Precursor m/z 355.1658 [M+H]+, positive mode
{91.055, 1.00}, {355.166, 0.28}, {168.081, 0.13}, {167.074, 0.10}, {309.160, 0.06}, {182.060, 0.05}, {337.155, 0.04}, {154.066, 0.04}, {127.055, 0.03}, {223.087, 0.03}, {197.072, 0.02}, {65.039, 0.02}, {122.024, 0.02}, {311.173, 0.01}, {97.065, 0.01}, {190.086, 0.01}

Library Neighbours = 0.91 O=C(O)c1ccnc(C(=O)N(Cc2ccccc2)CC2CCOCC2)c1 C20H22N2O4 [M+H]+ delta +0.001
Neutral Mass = 354.1580
Formula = C20H22N2O4
Fragments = 168.081 C12H10N+; 167.074 C12H9N+; 91.055 C7H7+
Smiles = c1ccccc1CN(CC1CCOCC1)C(=O)c1ccnc(C(=O)O)c1
Instrument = Bruker timsTOF Pro 2
Collision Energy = stepped 20/40/60 eV
Ccs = 189.1
